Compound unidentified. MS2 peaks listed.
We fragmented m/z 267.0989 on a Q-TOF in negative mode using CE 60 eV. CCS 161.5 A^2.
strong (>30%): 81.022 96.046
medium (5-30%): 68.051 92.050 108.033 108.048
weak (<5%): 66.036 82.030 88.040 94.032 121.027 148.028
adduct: [M-H]-
formula: C12H16N2O5
groups: carboxylic acid; amide; morpholine
name: 2-[4-(5-ethyl-1,3-oxazole-4-carbonyl)morpholin-2-yl]acetic acid
smiles: CCc1ocnc1C(=O)N1CCOC(CC(=O)O)C1
